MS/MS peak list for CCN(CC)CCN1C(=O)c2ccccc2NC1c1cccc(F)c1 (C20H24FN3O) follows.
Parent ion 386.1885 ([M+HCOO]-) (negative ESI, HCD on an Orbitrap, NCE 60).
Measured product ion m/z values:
274.088 (3), 225.060 (3) = C14H8FNO-, 196.077 (2), 145.041 (49) = C8H5N2O-, 95.030 (12) = C6H4F-, 85.029 (3), 61.988 (14), 44.998 (100)
